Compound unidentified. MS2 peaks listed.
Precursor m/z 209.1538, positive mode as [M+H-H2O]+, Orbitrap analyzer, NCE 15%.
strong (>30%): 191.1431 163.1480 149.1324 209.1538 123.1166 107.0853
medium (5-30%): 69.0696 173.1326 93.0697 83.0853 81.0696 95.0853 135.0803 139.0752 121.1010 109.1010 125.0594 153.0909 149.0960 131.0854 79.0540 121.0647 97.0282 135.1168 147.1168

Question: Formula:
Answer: C13H22O3
Question: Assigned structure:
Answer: CCC(C)(O)CCCCCC1C=CC(=O)O1
Question: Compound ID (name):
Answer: (2S)-2-(6-hydroxy-6-methyloctyl)-2H-furan-5-one
